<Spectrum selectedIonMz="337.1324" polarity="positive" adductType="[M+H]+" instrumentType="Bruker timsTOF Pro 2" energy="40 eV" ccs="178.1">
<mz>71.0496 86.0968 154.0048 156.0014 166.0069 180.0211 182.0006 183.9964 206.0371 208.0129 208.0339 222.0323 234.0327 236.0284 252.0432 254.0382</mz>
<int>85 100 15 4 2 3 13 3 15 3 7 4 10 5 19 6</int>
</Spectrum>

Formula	C17H21ClN2O3
Neutral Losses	C5H11N (piperidine) to 252.0432
Smiles	O=C(Nc1cc(Cl)ccc1C(=O)N1CCCCC1)C1CCCO1
